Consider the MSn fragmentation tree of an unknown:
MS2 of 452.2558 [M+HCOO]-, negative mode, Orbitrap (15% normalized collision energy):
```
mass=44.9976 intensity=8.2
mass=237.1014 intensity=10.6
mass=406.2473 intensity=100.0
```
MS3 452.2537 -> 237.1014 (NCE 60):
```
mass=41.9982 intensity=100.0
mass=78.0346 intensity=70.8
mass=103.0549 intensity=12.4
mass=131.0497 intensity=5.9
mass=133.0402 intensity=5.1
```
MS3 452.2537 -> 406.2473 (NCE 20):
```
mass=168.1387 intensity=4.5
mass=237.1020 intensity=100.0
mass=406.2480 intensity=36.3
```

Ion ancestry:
C26H34N3O4- -(CH2O2)-> C25H32N3O2-
Chemical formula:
C25H33N3O2
Suggested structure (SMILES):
CC(C)C1CCC(C(=O)NC(Cc2ccccc2)C(=O)NCc2cccnc2)CC1
Name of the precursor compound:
trans-N-[(2R)-1-oxo-3-phenyl-1-(pyridin-3-ylmethylamino)propan-2-yl]-4-propan-2-ylcyclohexane-1-carboxamide
